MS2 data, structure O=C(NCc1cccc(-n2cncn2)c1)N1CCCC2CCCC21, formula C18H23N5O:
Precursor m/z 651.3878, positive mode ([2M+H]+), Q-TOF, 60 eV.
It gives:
        mz         RA        ion
--------------------------------
  126.1280       1000    C8H16N+
  201.0774        451  C10H9N4O+
  326.1979        280 C18H24N5O+
  109.1012        271     C8H13+
  152.1069        129   C9H14NO+
   67.0545         81      C5H7+
  158.0708         40    C9H8N3+
Collision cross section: 258.6
